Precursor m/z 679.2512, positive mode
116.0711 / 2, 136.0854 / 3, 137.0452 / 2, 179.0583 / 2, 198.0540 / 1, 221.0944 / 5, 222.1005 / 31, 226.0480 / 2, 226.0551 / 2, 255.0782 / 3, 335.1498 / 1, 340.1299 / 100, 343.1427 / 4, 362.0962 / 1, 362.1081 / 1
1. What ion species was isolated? [2M+H]+
2. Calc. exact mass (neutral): 339.1219
3. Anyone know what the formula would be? C18H17N3O4
4. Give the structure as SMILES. CNC(=O)C1CN(C(=O)c2ccc(COc3ccccc3C#N)o2)C1
5. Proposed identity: 1-{5-[(2-cyanophenoxy)methyl]furan-2-carbonyl}-N-methylazetidine-3-carboxamide
6. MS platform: Bruker timsTOF Pro 2
7. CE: stepped 20/40/60 eV
8. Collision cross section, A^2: 252.0
